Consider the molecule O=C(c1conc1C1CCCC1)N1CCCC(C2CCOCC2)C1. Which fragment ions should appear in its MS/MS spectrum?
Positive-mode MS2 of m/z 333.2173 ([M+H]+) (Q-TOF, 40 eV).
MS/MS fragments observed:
170.154:100 108.045:38 96.009:25 164.071:24 136.040:18 152.144:10 69.070:8 84.081:7 68.014:7 80.050:7 136.076:7 107.086:5
